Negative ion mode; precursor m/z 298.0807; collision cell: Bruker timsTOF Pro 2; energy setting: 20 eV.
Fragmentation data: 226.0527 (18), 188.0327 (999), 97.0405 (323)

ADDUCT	[M-H]-
FORMULA	C13H12F3N3O2
FRAGMENTS	188.0327 C8H5F3NO-, 97.0405 C4H5N2O-
SMILES	Cc1noc(CCNC(=O)c2ccc(C(F)F)c(F)c2)n1
